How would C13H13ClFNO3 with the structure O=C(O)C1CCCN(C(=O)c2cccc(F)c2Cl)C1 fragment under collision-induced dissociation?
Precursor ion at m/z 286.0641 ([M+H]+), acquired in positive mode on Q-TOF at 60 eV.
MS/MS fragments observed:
74.016	6
93.014	4
94.022	3
108.985	37
128.991	100
156.991	44
Collision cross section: 154.1
